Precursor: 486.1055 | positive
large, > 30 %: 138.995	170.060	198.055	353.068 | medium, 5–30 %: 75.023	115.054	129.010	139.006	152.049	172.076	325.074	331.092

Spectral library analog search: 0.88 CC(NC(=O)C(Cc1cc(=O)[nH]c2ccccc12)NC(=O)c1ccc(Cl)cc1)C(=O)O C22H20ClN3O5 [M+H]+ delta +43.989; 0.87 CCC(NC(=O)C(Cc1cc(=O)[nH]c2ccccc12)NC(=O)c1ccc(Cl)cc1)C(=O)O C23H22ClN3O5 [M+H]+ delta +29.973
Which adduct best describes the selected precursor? [M+H]+
Empirical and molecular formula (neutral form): C23H20ClN3O7
Precursor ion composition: C23H21ClN3O7+
What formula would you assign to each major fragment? 353.068 C19H14ClN2O3+; 331.092 C16H15N2O6+; 325.074 C18H14ClN2O2+; 198.055 C12H8NO2+; 170.060 C11H8NO+; 152.049 C11H6N+; 138.995 C7H4ClO+; 75.023 C6H3+
Structure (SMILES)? O=C(O)CC(NC(=O)C(Cc1cc(=O)[nH]c2ccccc12)NC(=O)c1ccc(Cl)cc1)C(=O)O
MS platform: Orbitrap ID-X, MSn scans merged into one pseudo-MS2
Which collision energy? NCE 20/30/40/60 merged
